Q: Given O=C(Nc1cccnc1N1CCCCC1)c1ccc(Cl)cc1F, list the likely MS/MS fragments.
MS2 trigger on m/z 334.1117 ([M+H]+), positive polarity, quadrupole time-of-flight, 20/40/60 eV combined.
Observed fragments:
M/Z          Int.
108.9844     5
120.0564     2
121.0767     4
128.9910     25
148.0879     6
156.9858     100
172.0875     19
174.1019     4
176.1188     14
316.1013     4
334.1124     82
